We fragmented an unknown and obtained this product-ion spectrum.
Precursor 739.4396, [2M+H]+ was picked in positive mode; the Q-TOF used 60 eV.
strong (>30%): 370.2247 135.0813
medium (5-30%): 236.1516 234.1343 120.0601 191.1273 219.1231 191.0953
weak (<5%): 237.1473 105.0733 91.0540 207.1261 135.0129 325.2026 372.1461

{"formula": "C20H27N5O2", "groups": "amide; methoxy; secondary amine; benzene ring; pyrrolidine; pyrimidine", "smiles": "COc1cc(CNC2CCN(c3nc(C(N)=O)nc(C)c3C)C2)ccc1C"}
